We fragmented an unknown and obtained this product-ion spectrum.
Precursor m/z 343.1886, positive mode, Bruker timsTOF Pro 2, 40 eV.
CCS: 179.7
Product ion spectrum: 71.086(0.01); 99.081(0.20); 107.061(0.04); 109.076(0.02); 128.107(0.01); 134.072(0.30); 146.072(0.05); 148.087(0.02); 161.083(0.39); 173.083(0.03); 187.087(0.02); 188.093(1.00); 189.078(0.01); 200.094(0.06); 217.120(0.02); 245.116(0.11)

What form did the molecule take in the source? [M+H]+. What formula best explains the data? C17H22N6O2. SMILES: Cc1cc(C)n2ncc(-c3noc(CNC(=O)CC(C)(C)C)n3)c2n1.
